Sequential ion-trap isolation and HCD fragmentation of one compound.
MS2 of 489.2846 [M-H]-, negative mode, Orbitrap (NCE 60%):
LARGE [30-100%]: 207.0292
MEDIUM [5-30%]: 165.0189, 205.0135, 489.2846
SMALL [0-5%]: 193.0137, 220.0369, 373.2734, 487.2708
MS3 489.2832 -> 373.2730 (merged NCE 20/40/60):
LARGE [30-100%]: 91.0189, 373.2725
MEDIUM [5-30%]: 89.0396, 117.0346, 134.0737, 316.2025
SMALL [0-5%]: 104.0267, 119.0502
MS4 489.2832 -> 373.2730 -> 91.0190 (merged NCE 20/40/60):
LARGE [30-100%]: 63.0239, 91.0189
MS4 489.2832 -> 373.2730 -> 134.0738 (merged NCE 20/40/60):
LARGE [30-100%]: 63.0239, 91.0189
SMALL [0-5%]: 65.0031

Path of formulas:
C28H41O7- -(C4H4O4)-> C24H37O3-
Formula	C28H42O7
Class	Prenol lipids / Sesquiterpenoids
Smiles	CC(C)CC(c1c(O)c(C=O)c(O)c(C=O)c1O)C1CCC(C)(O)C2CC(C(C)(C)O)CCC12C
Name	Macrocarpal J
